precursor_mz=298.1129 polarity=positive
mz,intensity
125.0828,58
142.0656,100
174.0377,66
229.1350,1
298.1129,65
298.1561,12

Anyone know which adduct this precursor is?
[M+H]+
Monoisotopic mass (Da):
297.1048
Formula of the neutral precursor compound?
C15H15N5S
Write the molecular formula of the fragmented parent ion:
C15H16N5S+
Propose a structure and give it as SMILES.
Nc1nnc(SCc2cnc3ccccc3c2)n1C1CC1
Instrument:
Bruker timsTOF Pro 2
CE:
20 eV
Collision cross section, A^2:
169.4
